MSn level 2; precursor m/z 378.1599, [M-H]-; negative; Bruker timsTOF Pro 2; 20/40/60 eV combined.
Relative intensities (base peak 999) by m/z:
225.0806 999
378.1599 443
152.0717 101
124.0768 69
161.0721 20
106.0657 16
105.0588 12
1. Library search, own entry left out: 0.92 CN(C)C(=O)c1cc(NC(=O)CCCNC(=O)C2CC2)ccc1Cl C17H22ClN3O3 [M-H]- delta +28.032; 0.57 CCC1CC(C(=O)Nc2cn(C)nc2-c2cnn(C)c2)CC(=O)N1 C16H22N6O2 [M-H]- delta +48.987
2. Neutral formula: C19H26ClN3O3
3. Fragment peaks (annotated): 225.0806 C11H14ClN2O-, 152.0717 C8H10NO2-, 124.0768 C7H10NO-
4. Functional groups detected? amide, tertiary amine, benzene ring, morpholine, aryl chloride
5. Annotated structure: O=C(CCCNC(=O)C1CC1)Nc1ccc(Cl)c(CN2CCOCC2)c1
